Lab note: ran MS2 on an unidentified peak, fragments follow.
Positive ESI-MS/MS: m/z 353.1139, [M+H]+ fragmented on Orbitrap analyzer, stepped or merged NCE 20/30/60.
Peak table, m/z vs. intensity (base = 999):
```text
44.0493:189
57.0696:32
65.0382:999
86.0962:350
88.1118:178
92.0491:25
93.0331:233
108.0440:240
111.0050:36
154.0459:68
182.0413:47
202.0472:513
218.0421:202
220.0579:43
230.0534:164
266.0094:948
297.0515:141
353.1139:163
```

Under [M+H]+, neutral M equals 353.1139 - 1.0073 = 352.1066 Da.
5 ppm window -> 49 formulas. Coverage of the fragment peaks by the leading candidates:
C12H16N8O3S 0.0 ppm, 94%
C14H19F3N2O3S -0.6 ppm, 100%
C16H17FN2O6 -1.3 ppm, 91%
C12H13F5N6O -1.4 ppm, 94%
C17H18F2N2O2S +2.6 ppm, 99%
Formula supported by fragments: C14H19F3N2O3S, -0.6 ppm, RDBE 5.
Breaking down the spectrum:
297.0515 C10H12F3N2O3S+, loss of butene (C4H8)
266.0094 C9H7F3NO3S+, loss of C5H13N
202.0472 C9H7F3NO+, loss of C5H13NO2S
154.0459 C8H6F2N+, loss of C6H14FNO3S
88.1118 C5H14N+, loss of C9H6F3NO3S
86.0962 C5H12N+, loss of C9H8F3NO3S
44.0493 C2H6N+, loss of C12H14F3NO3S
The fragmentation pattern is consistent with CCCCN(C)S(=O)(=O)c1ccc(NC(=O)CC(F)(F)F)cc1, formula C14H19F3N2O3S.
